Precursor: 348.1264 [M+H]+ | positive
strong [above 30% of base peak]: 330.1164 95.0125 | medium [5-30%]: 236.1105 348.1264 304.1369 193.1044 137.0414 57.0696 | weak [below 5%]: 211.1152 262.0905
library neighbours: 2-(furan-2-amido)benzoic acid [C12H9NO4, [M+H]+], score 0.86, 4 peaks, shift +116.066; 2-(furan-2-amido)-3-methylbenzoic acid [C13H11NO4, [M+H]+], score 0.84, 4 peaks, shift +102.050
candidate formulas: C18H21NO4S (0.0 ppm), C12H27Cl2N3O2S (-2.8 ppm), C10H21Cl2F2N7 (-3.5 ppm), C13H16F3N5O3 (-4.0 ppm); 37 CHNOPSFCl formulas within 5 ppm
formula: C18H21NO4S
precursor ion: C18H22NO4S+
fragments: 330.1164 C18H20NO3S+; 304.1369 C17H22NO2S+; 236.1105 C13H18NOS+; 211.1152 C12H19OS+; 193.1044 C12H17S+; 137.0414 C8H9S+; 95.0125 C5H3O2+; 57.0696 C4H9+
neutral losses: H2O (water) to 330.1164, CO2 (carbon dioxide) to 304.1369
groups: carboxylic acid; amide; furan; thiophene
smiles: CC(C)(C)C1CCc2c(sc(NC(=O)c3ccco3)c2C(=O)O)C1
name: CaCCinh-A01
instrument: Orbitrap ID-X
collision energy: NCE 30
